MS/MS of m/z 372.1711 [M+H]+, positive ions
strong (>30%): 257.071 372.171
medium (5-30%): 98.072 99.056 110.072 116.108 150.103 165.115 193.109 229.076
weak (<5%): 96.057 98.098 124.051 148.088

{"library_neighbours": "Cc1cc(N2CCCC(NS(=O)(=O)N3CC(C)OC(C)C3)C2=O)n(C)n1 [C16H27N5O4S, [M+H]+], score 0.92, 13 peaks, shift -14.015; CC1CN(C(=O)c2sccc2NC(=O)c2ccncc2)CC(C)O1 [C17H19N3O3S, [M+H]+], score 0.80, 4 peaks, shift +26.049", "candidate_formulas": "C20H22FN3O3 (-1.9 ppm), C15H31ClNO5P (+2.7 ppm), C15H25N5O4S (+3.0 ppm), C17H29ClF3NS (-6.2 ppm), C13H25N9S2 (-9.7 ppm); 72 CHNOPSFCl formulas within 10 ppm", "formula": "C15H25N5O4S", "fragments": "257.071 C9H13N4O3S+; 229.076 C8H13N4O2S+; 193.109 C9H13N4O+; 165.115 C8H13N4+; 150.103 C8H12N3+; 116.108 C6H14NO+; 110.072 C5H8N3+; 98.072 C4H8N3+", "groups": "lactam; sulfonamide; morpholine; pyrazole", "smiles": "O=S(=O)(NC1CCCN(c2ccnn2C)C1=O)N1CC(C)OC(C)C1", "name": "2,6-dimethyl-N-[1-(1-methyl-1H-pyrazol-5-yl)-2-oxopiperidin-3-yl]morpholine-4-sulfonamide", "instrument": "Bruker timsTOF Pro 2", "collision_energy": "20/40/60 eV combined", "ccs": "187.8"}
